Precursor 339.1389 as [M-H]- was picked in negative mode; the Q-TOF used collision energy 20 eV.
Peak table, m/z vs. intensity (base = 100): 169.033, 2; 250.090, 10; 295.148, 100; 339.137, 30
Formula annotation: C16H24N2O4S. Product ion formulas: 295.148 C15H23N2O2S-; 250.090 C13H16NO2S-. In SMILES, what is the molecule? Cc1ccc(S(=O)(=O)N2CC(C(=O)O)CC(N(C)C)C2)cc1C.
